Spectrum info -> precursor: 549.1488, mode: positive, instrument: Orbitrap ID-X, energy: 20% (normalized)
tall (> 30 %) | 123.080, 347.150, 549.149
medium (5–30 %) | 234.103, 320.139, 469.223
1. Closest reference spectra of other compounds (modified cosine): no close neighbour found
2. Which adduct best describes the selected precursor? [M+H]+
3. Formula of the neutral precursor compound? C28H29BrN4O3
4. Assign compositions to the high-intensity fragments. 469.223 C28H29N4O3+, 320.139 C19H18N3O2+, 234.103 C15H12N3+
5. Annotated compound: Zaurategrast ethyl ester
6. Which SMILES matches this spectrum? CCOC(=O)C(Cc1ccc(Nc2nccc3ccncc23)cc1)NC1=C(Br)C(=O)C12CCCCC2
